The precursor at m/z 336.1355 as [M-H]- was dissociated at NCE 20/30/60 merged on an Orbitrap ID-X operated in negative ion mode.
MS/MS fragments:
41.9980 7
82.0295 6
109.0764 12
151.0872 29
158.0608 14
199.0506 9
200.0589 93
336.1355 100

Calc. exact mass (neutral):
337.1426
Which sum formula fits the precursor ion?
C19H18N3O3-
Any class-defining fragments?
41.9980 = cyanate
Top-ranked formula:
C19H19N3O3
RDBE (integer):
12
Proposed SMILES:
CCC(=NNC(=O)c1c(-c2ccccc2)noc1C)c1ccc(C)o1
